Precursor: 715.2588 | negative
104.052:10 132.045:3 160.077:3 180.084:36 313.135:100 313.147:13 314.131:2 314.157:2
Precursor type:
[2M-H]-
Molecular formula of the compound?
C19H19FN2O4
Label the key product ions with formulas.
313.135 C18H18FN2O2-, 180.084 C10H11FNO-, 160.077 C10H10NO-
Functional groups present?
carboxylic acid; amide; aniline nitrogen; benzene ring; morpholine; aryl fluoride
What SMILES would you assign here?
O=C(NC(C(=O)O)c1ccccc1)c1ccc(N2CCOCC2)c(F)c1
Which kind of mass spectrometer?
Bruker timsTOF Pro 2
CE:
60 eV
CCS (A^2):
269.3
